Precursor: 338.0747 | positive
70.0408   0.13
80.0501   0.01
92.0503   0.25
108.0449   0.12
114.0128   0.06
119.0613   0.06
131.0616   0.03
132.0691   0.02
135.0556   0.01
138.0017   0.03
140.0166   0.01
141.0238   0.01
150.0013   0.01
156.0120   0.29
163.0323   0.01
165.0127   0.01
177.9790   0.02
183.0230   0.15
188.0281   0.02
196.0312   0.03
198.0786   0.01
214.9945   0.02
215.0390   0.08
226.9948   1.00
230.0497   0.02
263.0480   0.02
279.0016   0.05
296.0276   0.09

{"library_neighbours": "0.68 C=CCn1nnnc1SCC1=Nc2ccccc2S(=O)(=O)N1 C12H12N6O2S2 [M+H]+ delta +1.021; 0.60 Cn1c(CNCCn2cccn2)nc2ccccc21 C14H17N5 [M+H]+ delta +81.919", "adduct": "[M+H]+", "formula": "C13H15N5O2S2", "fragments": "296.0276 C10H10N5O2S2+; 226.9948 C8H7N2O2S2+; 215.0390 C10H7N4S+; 183.0230 C7H7N2O2S+; 156.0120 C6H6NO2S+; 119.0613 C7H7N2+; 114.0128 C3H4N3S+; 70.0408 C2H4N3+", "neutral_losses": "C3H6 (propene) to 296.0276", "smiles": "n1(C(C)C)cnnc1SCC1=Nc2ccccc2S(=O)(=O)N1", "name": "3-({[4-(propan-2-yl)-4H-1,2,4-triazol-3-yl]sulfanyl}methyl)-2H-1lambda6,2,4-benzothiadiazine-1,1-dione", "instrument": "Bruker timsTOF Pro 2", "collision_energy": "40 eV", "ccs": "171.7"}
